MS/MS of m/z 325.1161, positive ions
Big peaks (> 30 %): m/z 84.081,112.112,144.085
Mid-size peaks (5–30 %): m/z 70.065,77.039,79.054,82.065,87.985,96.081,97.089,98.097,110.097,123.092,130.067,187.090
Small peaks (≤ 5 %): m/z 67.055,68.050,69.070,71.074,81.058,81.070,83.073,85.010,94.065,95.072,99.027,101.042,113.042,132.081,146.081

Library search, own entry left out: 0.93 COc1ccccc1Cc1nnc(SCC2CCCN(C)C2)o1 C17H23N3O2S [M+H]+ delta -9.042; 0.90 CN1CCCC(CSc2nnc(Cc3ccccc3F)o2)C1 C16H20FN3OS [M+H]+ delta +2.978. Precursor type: [M+H]+. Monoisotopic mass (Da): 324.1079. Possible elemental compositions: C14H20N4OS2 (+3.0 ppm), C19H14F2N2O (+4.3 ppm), C18H16N2O4 (-6.7 ppm), C18H22ClFS (-8.2 ppm), C12H20O10 (+9.8 ppm); 64 CHNOPSFCl formulas within 10 ppm. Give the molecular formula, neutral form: C14H20N4OS2. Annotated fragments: 144.085 C7H14NS+; 112.112 C7H14N+; 110.097 C7H12N+; 98.097 C6H12N+; 97.089 C6H11N+; 96.081 C6H10N+; 84.081 C5H10N+; 70.065 C4H8N+. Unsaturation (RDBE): 7. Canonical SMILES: c1(C)nc(C)c(-c2nnc(SCC3CCCN(C)C3)o2)s1. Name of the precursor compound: 3-({[5-(2,4-dimethyl-1,3-thiazol-5-yl)-1,3,4-oxadiazol-2-yl]sulfanyl}methyl)-1-methylpiperidine. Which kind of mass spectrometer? Bruker timsTOF Pro 2. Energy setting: 60 eV. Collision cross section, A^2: 178.6.
